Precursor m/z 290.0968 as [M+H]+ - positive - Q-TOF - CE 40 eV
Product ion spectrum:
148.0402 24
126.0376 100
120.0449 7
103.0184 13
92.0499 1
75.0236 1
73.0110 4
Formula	C14H15N3O2S
Fragments	148.0402 C8H6NO2+, 126.0376 C6H8NS+, 103.0184 C7H3O+
Groups	amide, benzene ring, thiazole
Smiles	Cc1csc(CCNC(=O)c2ccc(C(N)=O)cc2)n1
Name	N1-[2-(4-methyl-1,3-thiazol-2-yl)ethyl]benzene-1,4-dicarboxamide
